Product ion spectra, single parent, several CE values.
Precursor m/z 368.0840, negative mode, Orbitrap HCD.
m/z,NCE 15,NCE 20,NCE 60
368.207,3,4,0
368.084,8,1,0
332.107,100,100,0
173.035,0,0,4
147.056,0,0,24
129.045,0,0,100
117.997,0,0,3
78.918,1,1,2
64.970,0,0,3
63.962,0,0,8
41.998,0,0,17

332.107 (C16H18N3O3S-) dominates at low energy and 129.045 (C8H5N2-) at high energy.
{"adduct": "[M+Cl]-", "fragments": "332.107 C16H18N3O3S-, 129.045 C8H5N2-, 41.998 CNO-", "formula": "C16H19N3O3S", "smiles": "CC1(C)CC(NC(=O)c2ccnc3ccncc23)CCS1(=O)=O"}
